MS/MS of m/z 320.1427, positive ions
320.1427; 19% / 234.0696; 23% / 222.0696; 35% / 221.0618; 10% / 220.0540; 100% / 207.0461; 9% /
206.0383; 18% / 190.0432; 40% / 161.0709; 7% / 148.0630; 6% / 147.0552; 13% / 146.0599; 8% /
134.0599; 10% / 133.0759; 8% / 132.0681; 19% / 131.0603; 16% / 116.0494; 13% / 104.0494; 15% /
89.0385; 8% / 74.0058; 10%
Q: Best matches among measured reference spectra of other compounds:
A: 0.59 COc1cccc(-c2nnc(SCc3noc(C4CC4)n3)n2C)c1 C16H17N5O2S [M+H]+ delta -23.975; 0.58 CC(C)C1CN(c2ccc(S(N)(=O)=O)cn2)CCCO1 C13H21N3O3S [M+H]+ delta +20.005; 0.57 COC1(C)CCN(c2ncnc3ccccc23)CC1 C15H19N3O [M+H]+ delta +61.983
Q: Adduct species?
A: [M+H]+
Q: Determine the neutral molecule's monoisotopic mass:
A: 319.1354
Q: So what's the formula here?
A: C16H21N3O2S
Q: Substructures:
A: ketone; methoxy; thioether; benzene ring
Q: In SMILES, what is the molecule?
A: COc1ccccc1-c1nnc(SCC(=O)C(C)(C)C)n1C
Q: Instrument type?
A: Orbitrap ID-X, MSn scans merged into one pseudo-MS2
Q: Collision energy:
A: NCE 20/40/60 merged
